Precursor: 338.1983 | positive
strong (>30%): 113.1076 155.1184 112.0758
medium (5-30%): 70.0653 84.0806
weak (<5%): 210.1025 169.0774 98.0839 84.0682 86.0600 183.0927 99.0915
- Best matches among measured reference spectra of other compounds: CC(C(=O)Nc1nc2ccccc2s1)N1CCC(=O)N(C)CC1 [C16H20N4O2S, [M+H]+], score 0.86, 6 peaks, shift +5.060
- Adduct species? [M+H]+
- Computed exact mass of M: 337.1903
- Which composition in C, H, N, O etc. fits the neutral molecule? C19H23N5O
- Major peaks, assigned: 155.1184 C8H15N2O+, 113.1076 C6H13N2+, 112.0758 C6H10NO+, 84.0806 C5H10N+, 70.0653 C4H8N+
- Assign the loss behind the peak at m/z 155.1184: C11H9N3
- Write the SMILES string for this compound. CC(=O)N1CCN(CCNc2c(C#N)cnc3c(C)cccc23)CC1
- Instrument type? Bruker timsTOF Pro 2
- Which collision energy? 40 eV
- CCS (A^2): 183.1
